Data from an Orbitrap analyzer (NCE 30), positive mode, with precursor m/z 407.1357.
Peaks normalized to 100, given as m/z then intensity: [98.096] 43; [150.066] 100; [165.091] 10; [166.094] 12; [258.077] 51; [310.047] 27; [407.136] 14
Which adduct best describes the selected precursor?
[M+H]+
Identify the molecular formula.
C16H21F3N4O3S
Functional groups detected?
sulfonamide, piperidine, imidazole, trifluoromethyl
Connectivity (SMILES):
Cc1cn2nc(OCC3CCN(S(=O)(=O)CCC(F)(F)F)CC3)ccc2n1
